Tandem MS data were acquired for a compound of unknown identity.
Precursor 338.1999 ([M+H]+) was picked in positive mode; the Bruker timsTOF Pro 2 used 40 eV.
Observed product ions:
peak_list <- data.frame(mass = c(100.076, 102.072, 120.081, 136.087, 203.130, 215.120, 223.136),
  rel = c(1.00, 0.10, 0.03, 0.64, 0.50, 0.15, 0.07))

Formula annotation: C16H24FN5O2. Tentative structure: C1(n2c(C)nnc2CN2CC(F)CC2C(=O)N2CCOCC2)CC1.
